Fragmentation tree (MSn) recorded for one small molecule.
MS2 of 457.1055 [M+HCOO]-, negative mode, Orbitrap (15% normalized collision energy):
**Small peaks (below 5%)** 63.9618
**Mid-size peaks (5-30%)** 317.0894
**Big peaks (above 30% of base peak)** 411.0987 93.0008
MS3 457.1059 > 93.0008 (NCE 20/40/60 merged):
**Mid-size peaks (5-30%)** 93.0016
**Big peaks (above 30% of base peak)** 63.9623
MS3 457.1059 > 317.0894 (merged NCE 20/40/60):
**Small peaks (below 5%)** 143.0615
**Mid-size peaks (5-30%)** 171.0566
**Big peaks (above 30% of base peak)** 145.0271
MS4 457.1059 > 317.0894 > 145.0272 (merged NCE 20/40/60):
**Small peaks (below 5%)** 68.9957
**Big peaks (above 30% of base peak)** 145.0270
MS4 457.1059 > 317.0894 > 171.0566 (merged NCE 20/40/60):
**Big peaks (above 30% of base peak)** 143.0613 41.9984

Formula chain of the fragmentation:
C20H20F3N2O5S- -(C18H15F3N2O3)-> C2H5O2S-
{"formula": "C19H19F3N2O3S", "smiles": "c1(C(F)(F)F)ccccc1C(=O)Nc1ccc2c(c1)CCCN2S(=O)(=O)CC"}
